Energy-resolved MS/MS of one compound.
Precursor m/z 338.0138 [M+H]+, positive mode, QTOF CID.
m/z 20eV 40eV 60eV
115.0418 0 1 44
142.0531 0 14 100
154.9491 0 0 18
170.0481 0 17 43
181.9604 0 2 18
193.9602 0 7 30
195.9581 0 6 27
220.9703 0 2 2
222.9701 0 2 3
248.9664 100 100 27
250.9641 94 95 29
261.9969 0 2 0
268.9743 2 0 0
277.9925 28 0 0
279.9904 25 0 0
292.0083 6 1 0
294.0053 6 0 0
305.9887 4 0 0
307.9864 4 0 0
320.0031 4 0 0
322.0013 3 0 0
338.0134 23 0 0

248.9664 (C10H6BrN2O+) rules the low-energy spectrum, and 142.0531 (C9H6N2+) rules the high-energy one.
fragments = 277.9925 C11H9BrN3O+, 248.9664 C10H6BrN2O+, 170.0481 C10H6N2O+, 154.9491 C6H4Br+, 142.0531 C9H6N2+
formula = C13H12BrN3O3
smiles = COC(=O)CNC(=O)c1cn(-c2ccc(Br)cc2)cn1
